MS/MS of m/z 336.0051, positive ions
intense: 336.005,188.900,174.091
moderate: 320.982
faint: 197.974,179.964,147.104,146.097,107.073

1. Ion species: [M+H]+
2. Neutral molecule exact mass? 334.9979
3. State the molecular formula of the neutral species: C15H14BrNOS
4. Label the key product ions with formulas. 320.982 C14H12BrNOS+, 188.900 C5H2BrOS+, 174.091 C11H12NO+
5. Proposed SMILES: CN(C)c1ccc(C=CC(=O)c2ccc(Br)s2)cc1
6. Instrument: Orbitrap ID-X
7. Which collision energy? 20% (normalized)
